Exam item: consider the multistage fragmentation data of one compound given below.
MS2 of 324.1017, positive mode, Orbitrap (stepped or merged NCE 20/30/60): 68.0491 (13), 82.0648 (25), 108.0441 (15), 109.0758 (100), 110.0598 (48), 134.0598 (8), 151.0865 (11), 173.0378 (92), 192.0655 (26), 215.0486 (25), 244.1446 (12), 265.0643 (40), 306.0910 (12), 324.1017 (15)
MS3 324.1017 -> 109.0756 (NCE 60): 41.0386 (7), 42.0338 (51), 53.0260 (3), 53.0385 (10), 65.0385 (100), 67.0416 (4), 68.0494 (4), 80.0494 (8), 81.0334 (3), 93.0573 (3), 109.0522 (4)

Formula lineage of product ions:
C14H18N3O4S+ -(C8H9NO4S)-> C6H9N2+
{"adduct": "[M+H]+", "formula": "C14H17N3O4S", "smiles": "CC1=NS(=O)(=O)NC(C)=C1CCC(=O)Nc1ccc(O)cc1"}
